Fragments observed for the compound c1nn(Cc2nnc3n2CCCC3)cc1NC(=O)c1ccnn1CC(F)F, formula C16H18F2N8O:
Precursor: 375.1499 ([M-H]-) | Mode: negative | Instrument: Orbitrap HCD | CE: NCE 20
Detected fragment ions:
S, > 30 % at m/z 134.036 [C6H4N3O-] / 335.138 [C16H15N8O-].
M, 5–30 % at m/z 200.057 [C9H6N5O-] / 212.057 [C10H6N5O-] / 355.144 [C16H16FN8O-] / 375.151 [C16H17F2N8O-].
